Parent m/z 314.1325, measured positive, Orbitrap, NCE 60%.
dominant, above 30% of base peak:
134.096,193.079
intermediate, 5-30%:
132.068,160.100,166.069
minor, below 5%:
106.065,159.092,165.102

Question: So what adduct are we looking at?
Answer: [M+H]+
Question: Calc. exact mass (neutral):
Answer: 313.1249
Question: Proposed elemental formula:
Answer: C17H19N3OS
Question: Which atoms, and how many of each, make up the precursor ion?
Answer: C17H20N3OS+
Question: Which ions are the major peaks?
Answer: 193.079 C10H13N2S+; 132.068 C8H8N2+; 106.065 C7H8N+
Question: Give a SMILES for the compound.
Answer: Cc1nc(SCC(=O)Nc2ccccc2)nc2c1CCCC2
